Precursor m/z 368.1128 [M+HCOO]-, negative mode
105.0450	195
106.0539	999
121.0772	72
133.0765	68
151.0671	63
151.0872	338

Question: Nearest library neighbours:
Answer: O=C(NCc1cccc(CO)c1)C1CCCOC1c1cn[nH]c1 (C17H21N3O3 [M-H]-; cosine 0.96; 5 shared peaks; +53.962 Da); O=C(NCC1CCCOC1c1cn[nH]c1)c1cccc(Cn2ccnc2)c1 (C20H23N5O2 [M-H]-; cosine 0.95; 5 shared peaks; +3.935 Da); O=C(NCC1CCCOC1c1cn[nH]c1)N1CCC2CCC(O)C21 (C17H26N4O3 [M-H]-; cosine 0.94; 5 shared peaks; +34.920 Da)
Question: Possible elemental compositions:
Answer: C14H18ClN5O2 (-0.9 ppm), C12H17N7O2S (-5.7 ppm), C10H13F4N7O (+8.7 ppm); 51 CHNOPSFCl formulas within 10 ppm
Question: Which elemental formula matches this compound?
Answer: C14H18ClN5O2
Question: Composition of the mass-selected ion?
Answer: C15H19ClN5O4-
Question: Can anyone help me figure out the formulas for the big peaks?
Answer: 151.0872 C8H11N2O-, 133.0765 C8H9N2-, 121.0772 C7H9N2-, 106.0539 C6H6N2-, 105.0450 C6H5N2-
Question: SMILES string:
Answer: C1(C(=O)NCc2nn(C)cc2Cl)CCCOC1c1cn[nH]c1
Question: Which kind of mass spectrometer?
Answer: Bruker timsTOF Pro 2
Question: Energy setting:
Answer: 60 eV
Question: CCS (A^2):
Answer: 179.4
